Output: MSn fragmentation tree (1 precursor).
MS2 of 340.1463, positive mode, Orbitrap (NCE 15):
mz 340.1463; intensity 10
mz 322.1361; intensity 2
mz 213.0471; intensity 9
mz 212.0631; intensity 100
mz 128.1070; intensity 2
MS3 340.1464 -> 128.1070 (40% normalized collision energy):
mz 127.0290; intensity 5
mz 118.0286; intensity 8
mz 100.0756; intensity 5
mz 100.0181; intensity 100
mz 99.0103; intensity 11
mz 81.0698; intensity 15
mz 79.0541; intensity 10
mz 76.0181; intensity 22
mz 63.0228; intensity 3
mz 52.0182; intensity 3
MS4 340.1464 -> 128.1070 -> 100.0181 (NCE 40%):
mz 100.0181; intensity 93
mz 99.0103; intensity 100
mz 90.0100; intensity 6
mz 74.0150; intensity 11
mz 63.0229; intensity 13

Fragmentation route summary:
C16H20F2N3O3+ -(C9H6F2N2O2)-> C7H14NO+ -(H12O)-> C7H2N+
1. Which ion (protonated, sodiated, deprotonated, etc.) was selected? [M+H]+
2. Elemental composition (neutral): C16H19F2N3O3
3. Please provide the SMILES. FC(F)c1nc2c(C(=O)NC3(CCO)CCOCC3)cccc2[nH]1
4. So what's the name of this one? 2-(difluoromethyl)-N-[4-(2-hydroxyethyl)oxan-4-yl]-1H-1,3-benzodiazole-4-carboxamide
